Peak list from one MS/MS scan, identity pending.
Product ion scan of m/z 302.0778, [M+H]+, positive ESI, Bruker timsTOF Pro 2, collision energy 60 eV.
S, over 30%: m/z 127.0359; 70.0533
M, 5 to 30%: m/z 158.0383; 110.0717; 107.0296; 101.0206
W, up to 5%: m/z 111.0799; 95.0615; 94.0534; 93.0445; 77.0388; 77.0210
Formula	C12H13F2N3O2S
Name	1-(2,6-difluorophenyl)-N-(3,5-dimethyl-1H-pyrazol-4-yl)methanesulfonamide
Smiles	Cc1n[nH]c(C)c1NS(=O)(=O)Cc1c(F)cccc1F
